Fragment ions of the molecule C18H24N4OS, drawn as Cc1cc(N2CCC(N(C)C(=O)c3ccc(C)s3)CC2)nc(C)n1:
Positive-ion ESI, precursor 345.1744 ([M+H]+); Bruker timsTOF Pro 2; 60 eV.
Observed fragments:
| m/z | rel. int. |
|---|---|
| 95.0612 | 4 |
| 97.0117 | 3 |
| 107.0613 | 8 |
| 108.0695 | 9 |
| 125.0065 | 47 |
| 136.0880 | 100 |
| 138.0378 | 2 |
| 148.0877 | 3 |
| 150.1036 | 4 |
| 162.1036 | 5 |
| 190.1352 | 10 |
Ion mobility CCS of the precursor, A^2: 189.3
